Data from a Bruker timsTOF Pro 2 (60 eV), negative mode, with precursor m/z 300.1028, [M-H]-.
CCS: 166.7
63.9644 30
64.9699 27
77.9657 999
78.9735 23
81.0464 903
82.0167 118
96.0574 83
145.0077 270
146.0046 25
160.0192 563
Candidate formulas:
C12H19N3O4S (+1.5 ppm), C12H17ClFN5O (-1.6 ppm), C11H21ClFNO5 (+2.8 ppm), C10H24NO5PS (-4.0 ppm), C10H16FN7OS (-6.7 ppm); 43 CHNOPSFCl formulas within 10 ppm
From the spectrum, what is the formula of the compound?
C12H19N3O4S
Interpreted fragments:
145.0077 C4H5N2O2S-, 81.0464 C4H5N2-, 77.9657 NO2S-
What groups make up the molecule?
carboxylic acid; sulfonamide; piperidine; pyrazole
Predicted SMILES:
Cn1nccc1S(=O)(=O)N1CCCCC1CCC(=O)O
